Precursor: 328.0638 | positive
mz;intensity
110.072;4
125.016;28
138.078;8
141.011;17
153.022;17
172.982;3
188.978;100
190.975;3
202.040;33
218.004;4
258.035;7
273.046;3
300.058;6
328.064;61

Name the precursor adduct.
[M+H]+
Enter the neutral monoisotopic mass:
327.0557
Candidate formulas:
C9H14F5NO4S (+0.5 ppm), C12H14ClN5O2S (+2.6 ppm), C10H10F5N5S (-3.6 ppm), C11H11FN5O4P (+10.0 ppm); 78 CHNOPSFCl formulas within 10 ppm
So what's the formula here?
C12H14ClN5O2S
MS2 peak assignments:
258.035 C11H13ClNO2S+, 202.040 C5H8N5O2S+, 188.978 C7H6ClO2S+, 138.078 C5H8N5+, 125.016 C7H6Cl+
Any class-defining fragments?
125.016 = chlorobenzyl
Predicted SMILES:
Cc1ccc(S(=O)(=O)N2CCC(c3nn[nH]n3)C2)c(Cl)c1
Annotated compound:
5-[1-(2-chloro-4-methylbenzenesulfonyl)pyrrolidin-3-yl]-2H-1,2,3,4-tetrazole
Instrument:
Bruker timsTOF Pro 2
Which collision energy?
20 eV
CCS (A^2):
167.8
